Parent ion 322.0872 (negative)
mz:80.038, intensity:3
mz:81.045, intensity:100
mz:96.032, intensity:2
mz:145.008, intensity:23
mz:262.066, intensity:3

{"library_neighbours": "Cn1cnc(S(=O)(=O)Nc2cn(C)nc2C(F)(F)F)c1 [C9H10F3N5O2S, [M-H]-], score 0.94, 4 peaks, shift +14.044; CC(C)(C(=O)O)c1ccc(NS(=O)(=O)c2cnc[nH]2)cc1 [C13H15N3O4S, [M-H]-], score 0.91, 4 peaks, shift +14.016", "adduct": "[M-H]-", "candidate_formulas": "C14H23ClFNS2 (+0.1 ppm), C14H17N3O4S (+1.5 ppm), C10H10F5N7 (+8.3 ppm); 63 CHNOPSFCl formulas within 10 ppm", "formula": "C14H17N3O4S", "fragments": "262.066 C12H12N3O2S-, 145.008 C4H5N2O2S-, 81.045 C4H5N2-, 80.038 C4H4N2-", "smiles": "Cn1cnc(S(=O)(=O)Nc2ccc(CCCC(=O)O)cc2)c1", "instrument": "Bruker timsTOF Pro 2", "collision_energy": "60 eV", "ccs": "165.8"}
